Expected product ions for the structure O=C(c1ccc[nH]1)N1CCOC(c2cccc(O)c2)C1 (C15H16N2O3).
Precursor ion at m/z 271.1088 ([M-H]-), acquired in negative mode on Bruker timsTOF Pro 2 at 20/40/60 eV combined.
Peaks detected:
# MODERATE [5 to 30%]
66.0358 [C4H4N-] 92.0270 [C6H4O-] 93.0344 [C6H5O-] 107.0502 [C7H7O-] 119.0495 [C8H7O-] 132.0459 [C8H6NO-] 133.0656 [C9H9O-] 144.0453 [C9H6NO-] 148.0760 [C9H10NO-] 178.0874 [C10H12NO2-] 227.0824 [C13H11N2O2-]
# INTENSE [over 30%]
110.0251 [C5H4NO2-] 121.0294 [C7H5O2-] 135.0467 [C8H7O2-] 160.0765 [C10H10NO-] 271.1099 [C15H15N2O3-]
Ion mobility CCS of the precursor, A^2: 157.7
